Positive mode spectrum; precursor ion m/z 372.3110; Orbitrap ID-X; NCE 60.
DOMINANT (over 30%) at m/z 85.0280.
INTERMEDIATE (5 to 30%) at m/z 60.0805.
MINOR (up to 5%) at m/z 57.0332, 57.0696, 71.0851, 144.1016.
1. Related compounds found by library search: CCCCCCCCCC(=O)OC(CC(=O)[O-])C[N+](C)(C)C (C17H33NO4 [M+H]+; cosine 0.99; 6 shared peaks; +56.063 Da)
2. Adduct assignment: [M]+
3. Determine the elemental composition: C21H42NO4+
4. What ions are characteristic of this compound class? 85.0280 = acylcarnitine marker; 60.0805 = protonated trimethylamine; 57.0696 = butyl cation
5. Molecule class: Quaternary ammonium salts
6. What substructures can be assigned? carboxylic acid, ester, quaternary ammonium, long alkyl chain
7. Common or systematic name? Tetradecanoylcarnitine
8. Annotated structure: CCCCCCCCCCCCCC(=O)OC(CC(=O)O)C[N+](C)(C)C
9. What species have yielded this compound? Homo sapiens
